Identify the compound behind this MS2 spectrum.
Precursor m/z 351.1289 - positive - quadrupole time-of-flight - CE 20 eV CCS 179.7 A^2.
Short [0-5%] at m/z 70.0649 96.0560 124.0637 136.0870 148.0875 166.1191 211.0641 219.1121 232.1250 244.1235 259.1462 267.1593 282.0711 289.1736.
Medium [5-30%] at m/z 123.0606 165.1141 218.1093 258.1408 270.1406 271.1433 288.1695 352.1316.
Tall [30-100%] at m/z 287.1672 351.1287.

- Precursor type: [M+H]+
- formula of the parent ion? C16H20FN4O2S+
- Calculated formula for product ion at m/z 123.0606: C8H8F+
- what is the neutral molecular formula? C16H19FN4O2S
- double_bond_equivalents: 9
- Structure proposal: Cc1ccc(CS(=O)(=O)Nc2ccc(C3CCCN3)nn2)c(F)c1
